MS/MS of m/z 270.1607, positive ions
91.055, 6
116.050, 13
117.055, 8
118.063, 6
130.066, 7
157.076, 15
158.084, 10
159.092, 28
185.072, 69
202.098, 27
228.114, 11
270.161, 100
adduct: [M+H]+
candidate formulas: C16H19N3O (+2.3 ppm), C11H25FNO3P (-8.1 ppm), C12H25ClFNO2 (-8.8 ppm); 11 CHNOPSFCl formulas within 10 ppm
formula: C16H19N3O
smiles: Cc1ccn(-c2ccc(C(=O)NC3CC(C)C3)cc2)n1
instrument: Bruker timsTOF Pro 2
collision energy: stepped 20/40/60 eV
ccs: 176.4
